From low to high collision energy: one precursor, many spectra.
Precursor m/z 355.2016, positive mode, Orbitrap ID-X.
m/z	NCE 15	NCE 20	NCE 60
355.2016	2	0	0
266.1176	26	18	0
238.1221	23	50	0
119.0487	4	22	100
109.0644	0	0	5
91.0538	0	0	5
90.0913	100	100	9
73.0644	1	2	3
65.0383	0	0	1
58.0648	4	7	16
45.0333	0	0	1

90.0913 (C4H12NO+) is most intense at low collision energy but is overtaken by 119.0487 (C8H7O+) at high collision energy.
1. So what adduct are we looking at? [M+H]+
2. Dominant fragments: 266.1176 C17H16NO2+, 238.1221 C16H16NO+, 119.0487 C8H7O+, 90.0913 C4H12NO+, 58.0648 C3H8N+
3. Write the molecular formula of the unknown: C21H26N2O3
4. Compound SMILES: COCCCNC(=O)C(Cc1ccccc1)NC(=O)c1ccc(C)cc1
